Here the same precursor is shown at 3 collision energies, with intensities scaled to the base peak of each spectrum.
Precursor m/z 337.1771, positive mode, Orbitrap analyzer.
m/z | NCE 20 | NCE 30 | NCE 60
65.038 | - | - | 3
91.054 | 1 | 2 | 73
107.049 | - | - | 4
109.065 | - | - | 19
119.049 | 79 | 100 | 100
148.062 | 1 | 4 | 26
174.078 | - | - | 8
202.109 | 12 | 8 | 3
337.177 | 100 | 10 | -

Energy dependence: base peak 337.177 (C18H21N6O+) at low CE -> 119.049 (C8H7O+) at high CE.
{"adduct": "[M+H]+", "fragments": "202.109 C10H12N5+; 148.062 C6H6N5+; 119.049 C8H7O+; 91.054 C7H7+", "formula": "C18H20N6O", "smiles": "Cc1ccccc1C(=O)NC1CCN(c2ncnc3nc[nH]c23)CC1"}
